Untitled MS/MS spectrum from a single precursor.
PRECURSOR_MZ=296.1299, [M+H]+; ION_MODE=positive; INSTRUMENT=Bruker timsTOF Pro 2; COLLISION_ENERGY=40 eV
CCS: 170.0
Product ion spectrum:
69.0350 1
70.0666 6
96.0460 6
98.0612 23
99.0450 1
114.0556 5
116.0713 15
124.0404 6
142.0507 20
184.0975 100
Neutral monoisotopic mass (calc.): 295.1220. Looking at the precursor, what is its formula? C15H19FNO4+. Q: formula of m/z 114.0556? C5H8NO2+. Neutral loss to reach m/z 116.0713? C10H9FO2. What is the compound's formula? C15H18FNO4. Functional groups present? carboxylic acid, amide, benzene ring, pyrrolidine, aryl fluoride. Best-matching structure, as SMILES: O=C(O)C1CCN(C(=O)CCCOc2cccc(F)c2)C1.
